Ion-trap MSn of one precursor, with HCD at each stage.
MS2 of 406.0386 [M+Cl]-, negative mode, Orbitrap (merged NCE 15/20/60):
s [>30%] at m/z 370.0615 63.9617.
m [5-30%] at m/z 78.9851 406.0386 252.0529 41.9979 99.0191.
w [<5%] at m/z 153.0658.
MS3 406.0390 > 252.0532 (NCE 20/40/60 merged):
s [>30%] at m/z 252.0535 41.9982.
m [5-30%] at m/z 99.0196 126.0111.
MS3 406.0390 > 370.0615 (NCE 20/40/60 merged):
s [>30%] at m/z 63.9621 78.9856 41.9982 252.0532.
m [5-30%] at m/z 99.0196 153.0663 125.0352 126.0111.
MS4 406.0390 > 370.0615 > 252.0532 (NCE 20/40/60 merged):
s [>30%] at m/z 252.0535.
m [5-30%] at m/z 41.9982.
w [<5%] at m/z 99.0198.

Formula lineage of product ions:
C15H18Cl2N3O4S- -(C4H7ClO2S)-> C11H11ClN3O2-
C15H18Cl2N3O4S- -(ClH)-> C15H17ClN3O4S- -(C4H6O2S)-> C11H11ClN3O2-
Formula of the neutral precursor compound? C15H18ClN3O4S
Inferred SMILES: O=C(CN1CCN(c2cccc(Cl)c2)C1=O)NC1CCS(=O)(=O)C1
